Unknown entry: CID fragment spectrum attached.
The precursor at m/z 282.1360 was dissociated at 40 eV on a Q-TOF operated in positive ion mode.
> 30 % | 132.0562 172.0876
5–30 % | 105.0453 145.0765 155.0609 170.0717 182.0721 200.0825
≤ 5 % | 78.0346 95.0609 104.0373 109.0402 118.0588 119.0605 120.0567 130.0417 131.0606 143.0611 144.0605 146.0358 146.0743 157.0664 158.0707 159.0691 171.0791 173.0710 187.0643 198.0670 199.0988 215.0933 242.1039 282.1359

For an [M+H]+ ion, the uncharged species has mass 282.1360 - 1.0073 = 281.1287 Da.
19 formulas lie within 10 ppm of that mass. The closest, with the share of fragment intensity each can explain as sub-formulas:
C12H16FN5O2 -0.3 ppm, 72%
C13H20N3O2P -2.1 ppm, 70%
C15H15N5O +3.8 ppm, 92%
Fragment-based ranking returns C15H15N5O; error = +3.8 ppm, RDBE = 11.
MS2 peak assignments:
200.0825 C11H10N3O+, loss of C4H6N2
172.0876 C10H10N3+, loss of C5H6N2O
170.0717 C10H8N3+, loss of C5H8N2O
155.0609 C10H7N2+, loss of C5H9N3O
145.0765 C9H9N2+, loss of C6H7N3O
132.0562 C7H6N3+, loss of C8H10N2O
105.0453 C6H5N2+, loss of C9H11N3O
Bond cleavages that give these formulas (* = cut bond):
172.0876 *C1CCN(c2ccncc2C#N)C1
170.0717 *C1CCN(c2ccncc2C#N)C1
145.0765 *c1cnccc1N1CCC(*)C1
105.0453 *c1ccncc1C#N
Candidate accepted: N#Cc1cnccc1N1CCC(c2nc(C3CC3)no2)C1, C15H15N5O.
